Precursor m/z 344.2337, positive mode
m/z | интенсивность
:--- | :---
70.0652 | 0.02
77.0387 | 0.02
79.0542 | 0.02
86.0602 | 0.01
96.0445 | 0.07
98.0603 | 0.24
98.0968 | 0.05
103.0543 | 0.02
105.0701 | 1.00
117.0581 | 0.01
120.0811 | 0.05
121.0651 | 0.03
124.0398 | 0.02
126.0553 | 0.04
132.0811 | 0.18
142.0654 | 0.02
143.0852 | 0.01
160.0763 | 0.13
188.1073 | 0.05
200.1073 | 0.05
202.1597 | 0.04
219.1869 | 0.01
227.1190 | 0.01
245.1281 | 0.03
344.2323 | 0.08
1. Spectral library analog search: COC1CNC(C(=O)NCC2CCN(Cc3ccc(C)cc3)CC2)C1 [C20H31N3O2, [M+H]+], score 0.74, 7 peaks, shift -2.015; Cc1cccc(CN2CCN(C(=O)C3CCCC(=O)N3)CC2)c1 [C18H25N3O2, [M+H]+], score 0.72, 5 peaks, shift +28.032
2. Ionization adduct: [M+H]+
3. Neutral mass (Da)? 343.2260
4. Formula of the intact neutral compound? C20H29N3O2
5. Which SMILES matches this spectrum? CC1CCN(Cc2cccc(CNC(=O)CN3CCCC3=O)c2)CC1
6. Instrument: Bruker timsTOF Pro 2
7. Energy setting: 40 eV
8. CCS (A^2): 178.1
